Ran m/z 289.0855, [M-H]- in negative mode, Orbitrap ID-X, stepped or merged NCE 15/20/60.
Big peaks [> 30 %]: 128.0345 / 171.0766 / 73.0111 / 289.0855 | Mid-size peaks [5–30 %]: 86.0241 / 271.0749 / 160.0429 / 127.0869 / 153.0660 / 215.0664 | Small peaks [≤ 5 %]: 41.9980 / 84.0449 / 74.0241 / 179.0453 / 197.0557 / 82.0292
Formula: C11H18N2O5S
Class: Carboxylic acids and derivatives
Smiles: C=CCSCC(NC(=O)CCC(N)C(=O)O)C(=O)O
Name: gamma-Glutamyl-S-allylcysteine
Main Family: Amaryllidaceae
